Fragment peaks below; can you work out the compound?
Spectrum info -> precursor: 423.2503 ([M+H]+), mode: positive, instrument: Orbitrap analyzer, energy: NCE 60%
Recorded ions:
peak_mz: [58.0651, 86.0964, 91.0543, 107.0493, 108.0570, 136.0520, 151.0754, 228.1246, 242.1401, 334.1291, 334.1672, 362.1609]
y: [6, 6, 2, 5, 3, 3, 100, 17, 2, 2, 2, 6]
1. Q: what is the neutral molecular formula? C23H30N6O2
2. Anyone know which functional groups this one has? methoxy, tertiary amine, benzene ring, pyrimidine
3. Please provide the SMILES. COc1ccc(Cc2nc3c4c(C)c(C)n(CCCN(C)C)c4ncn3n2)cc1OC
